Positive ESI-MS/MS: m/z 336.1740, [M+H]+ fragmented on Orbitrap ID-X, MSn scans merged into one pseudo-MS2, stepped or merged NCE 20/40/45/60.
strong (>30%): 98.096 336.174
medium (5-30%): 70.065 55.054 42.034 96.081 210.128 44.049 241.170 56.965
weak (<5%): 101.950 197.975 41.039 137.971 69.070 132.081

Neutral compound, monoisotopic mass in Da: 335.1667. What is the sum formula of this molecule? C17H25N3O2S. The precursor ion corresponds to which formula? C17H26N3O2S+. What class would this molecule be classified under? Indoles and derivatives / Indoles. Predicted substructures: tertiary amine, sulfonamide, benzene ring, indole, piperidine. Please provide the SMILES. c1c(CCS(=O)(=O)NC)ccc2[nH]cc(C3CCN(C)CC3)c12. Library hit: naratriptan.
